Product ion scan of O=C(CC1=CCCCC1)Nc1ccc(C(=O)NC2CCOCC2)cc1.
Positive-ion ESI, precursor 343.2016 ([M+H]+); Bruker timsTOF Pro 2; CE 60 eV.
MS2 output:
MAJOR (>30%) at m/z 92.0501 [C6H6N+] 120.0453 [C7H6NO+].
MODERATE (5-30%) at m/z 65.0391 [C5H5+] 90.0342 [C6H4N+] 95.0861 [C7H11+] 146.0242 [C8H4NO2+].
CCS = 197.1
